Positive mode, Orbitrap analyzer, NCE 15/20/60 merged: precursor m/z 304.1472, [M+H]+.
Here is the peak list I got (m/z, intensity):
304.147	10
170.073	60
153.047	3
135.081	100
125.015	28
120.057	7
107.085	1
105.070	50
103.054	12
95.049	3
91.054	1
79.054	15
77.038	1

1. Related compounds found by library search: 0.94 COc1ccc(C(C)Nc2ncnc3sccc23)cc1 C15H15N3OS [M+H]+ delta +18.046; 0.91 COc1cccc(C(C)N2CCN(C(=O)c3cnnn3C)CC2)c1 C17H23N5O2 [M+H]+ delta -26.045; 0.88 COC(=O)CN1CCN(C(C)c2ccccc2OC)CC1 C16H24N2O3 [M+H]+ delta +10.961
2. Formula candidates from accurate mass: C14H23FNO3P (-0.1 ppm), C15H23ClFNO2 (-0.7 ppm), C16H21N3OS (-2.0 ppm), C18H22ClNO (+3.1 ppm); 15 CHNOPSFCl formulas within 5 ppm
3. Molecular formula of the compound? C18H22ClNO
4. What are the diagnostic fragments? 125.015 = chlorobenzyl
5. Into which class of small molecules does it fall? Benzene and substituted derivatives / Phenylpropylamines
6. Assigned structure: COc1cccc(C(C)NCCCc2ccccc2Cl)c1
7. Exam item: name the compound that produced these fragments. Tecalcet
